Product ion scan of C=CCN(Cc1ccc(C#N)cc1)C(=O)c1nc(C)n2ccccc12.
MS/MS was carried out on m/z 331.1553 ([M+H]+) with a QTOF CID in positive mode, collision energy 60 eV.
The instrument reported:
77.038 25 C6H5+
78.034 134 C5H4N+
90.034 322
104.050 249 C7H6N+
105.044 537
119.037 360
131.061 999 C8H7N2+
159.056 544 C9H7N2O+
CCS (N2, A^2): 183.6
